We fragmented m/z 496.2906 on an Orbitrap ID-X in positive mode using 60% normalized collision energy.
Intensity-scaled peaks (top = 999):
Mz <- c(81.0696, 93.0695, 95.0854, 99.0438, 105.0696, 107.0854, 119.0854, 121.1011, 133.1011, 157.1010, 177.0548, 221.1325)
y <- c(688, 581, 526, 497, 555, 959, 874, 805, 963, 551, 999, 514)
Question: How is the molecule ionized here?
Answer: [M+NH4]+
Question: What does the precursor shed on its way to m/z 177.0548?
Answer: C16H33NO5
Question: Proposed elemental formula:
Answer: C26H38O8
Question: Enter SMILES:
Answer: C=C1CC2C(C)(CCC(=O)O)C(C(C)(C)O)CCC2(C)C2(C(=O)OC)C(=O)C(C)(O)C(=O)C12C
